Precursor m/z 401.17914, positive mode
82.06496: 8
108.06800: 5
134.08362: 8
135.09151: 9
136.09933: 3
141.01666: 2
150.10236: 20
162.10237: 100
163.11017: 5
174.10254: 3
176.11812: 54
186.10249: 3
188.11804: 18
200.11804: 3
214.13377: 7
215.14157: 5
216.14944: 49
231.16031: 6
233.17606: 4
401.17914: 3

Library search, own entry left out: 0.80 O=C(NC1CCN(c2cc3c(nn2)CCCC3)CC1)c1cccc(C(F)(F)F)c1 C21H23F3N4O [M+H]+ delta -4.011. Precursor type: [M+H]+. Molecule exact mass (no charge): 400.1733. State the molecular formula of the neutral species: C21H25FN4OS. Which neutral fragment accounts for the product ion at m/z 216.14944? C8H8FNOS. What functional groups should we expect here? amide, thioether, benzene ring, piperidine, aryl fluoride. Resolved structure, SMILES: O=C(CSc1ccc(F)cc1)NC1CCN(c2cc3c(nn2)CCCC3)CC1. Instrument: Orbitrap ID-X. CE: NCE 60.
